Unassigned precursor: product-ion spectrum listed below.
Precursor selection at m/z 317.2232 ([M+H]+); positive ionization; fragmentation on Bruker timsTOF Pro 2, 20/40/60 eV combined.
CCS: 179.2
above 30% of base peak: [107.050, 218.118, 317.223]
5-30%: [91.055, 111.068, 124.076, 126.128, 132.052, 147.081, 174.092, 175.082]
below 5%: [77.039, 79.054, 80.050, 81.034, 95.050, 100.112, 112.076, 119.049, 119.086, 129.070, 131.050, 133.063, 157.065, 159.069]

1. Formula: C19H28N2O2
2. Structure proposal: CC1CCCN(CCNC(=O)C2(Cc3ccc(O)cc3)CC2)C1
3. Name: 1-[(4-hydroxyphenyl)methyl]-N-[2-(3-methylpiperidin-1-yl)ethyl]cyclopropane-1-carboxamide
